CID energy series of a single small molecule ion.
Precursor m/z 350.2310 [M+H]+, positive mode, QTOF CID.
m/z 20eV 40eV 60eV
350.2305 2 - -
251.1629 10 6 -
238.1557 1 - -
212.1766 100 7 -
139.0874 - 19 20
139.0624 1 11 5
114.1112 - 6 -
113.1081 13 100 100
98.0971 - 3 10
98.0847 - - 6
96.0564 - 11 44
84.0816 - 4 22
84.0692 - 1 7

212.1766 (C11H22N3O+) is most intense at low collision energy but is overtaken by 113.1081 (C6H13N2+) at high collision energy.
- Which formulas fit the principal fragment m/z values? 212.1766 C11H22N3O+, 139.0874 C7H11N2O+, 139.0624 C5H7N4O+, 113.1081 C6H13N2+, 96.0564 C4H6N3+, 84.0816 C5H10N+
- Empirical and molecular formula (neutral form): C16H27N7O2
- Structure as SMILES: CC(C(=O)N1CCCC1)N1CCN(C(=O)NCc2ncn(C)n2)CC1
- Assigned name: N-[(1-methyl-1H-1,2,4-triazol-3-yl)methyl]-4-[1-oxo-1-(pyrrolidin-1-yl)propan-2-yl]piperazine-1-carboxamide
